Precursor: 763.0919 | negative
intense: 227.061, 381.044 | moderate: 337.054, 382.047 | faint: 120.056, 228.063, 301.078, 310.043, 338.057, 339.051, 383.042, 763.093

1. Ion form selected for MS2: [2M-H]-
2. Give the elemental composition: C15H15ClN4O4S
3. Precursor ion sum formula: C30H29Cl2N8O8S2-
4. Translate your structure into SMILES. O=C(O)c1cc(Cl)cc(S(=O)(=O)N2CCN(c3cnccn3)CC2)c1
5. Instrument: Bruker timsTOF Pro 2
6. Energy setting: stepped 20/40/60 eV
7. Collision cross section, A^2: 255.6
